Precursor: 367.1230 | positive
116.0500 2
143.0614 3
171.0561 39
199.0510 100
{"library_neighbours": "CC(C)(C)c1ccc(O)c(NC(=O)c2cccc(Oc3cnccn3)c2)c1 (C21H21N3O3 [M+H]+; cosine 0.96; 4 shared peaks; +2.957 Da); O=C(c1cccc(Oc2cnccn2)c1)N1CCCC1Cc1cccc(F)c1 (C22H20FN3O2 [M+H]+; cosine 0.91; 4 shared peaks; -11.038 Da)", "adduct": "[M+H]+", "neutral_mass": "366.1150", "formula": "C19H18N4O2S", "smiles": "O=C(c1cccc(Oc2cnccn2)c1)N1CCCCC1c1nccs1", "name": "2-{3-[2-(1,3-thiazol-2-yl)piperidine-1-carbonyl]phenoxy}pyrazine", "instrument": "Bruker timsTOF Pro 2", "collision_energy": "40 eV", "ccs": "188.2"}
